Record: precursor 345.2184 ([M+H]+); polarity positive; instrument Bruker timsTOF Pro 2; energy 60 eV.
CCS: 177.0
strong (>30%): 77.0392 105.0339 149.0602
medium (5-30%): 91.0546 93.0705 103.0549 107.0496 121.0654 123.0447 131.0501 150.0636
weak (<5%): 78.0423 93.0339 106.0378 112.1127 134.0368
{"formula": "C20H28N2O3", "rdbe": "8", "groups": "amide; secondary amine; benzene ring; piperidine", "smiles": "CCC1CN(C(=O)C2CC2)CCC1NCc1cccc2c1OCCO2"}
